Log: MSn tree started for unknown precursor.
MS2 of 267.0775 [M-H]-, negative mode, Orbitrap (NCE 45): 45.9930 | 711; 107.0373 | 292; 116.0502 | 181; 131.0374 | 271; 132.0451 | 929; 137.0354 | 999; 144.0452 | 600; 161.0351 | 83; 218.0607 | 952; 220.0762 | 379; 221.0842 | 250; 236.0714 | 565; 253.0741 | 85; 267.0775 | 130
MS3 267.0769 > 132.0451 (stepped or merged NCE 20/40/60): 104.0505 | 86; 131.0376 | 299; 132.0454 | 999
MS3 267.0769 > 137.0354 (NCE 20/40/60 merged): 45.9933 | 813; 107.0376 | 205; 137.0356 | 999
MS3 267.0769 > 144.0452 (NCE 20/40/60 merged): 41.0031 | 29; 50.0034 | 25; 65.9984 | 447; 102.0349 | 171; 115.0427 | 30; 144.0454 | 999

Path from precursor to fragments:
C15H11N2O3- -(C7H5NO2)-> C8H6NO-
C15H11N2O3- -(C9H6O)-> C6H5N2O2-
C15H11N2O3- -(C6H5NO2)-> C9H6NO-
Molecular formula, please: C15H12N2O3. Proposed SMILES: O=C(C=CNc1cccc([N+](=O)[O-])c1)c1ccccc1.
